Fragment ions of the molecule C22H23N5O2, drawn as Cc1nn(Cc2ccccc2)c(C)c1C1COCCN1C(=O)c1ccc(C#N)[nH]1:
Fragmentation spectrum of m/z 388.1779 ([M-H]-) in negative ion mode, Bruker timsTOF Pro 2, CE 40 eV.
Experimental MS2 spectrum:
90.023 11
91.031 100
104.039 3
118.017 7
130.040 4
135.020 48
136.064 12
160.052 23
249.102 3
344.155 5
358.169 4
388.180 24
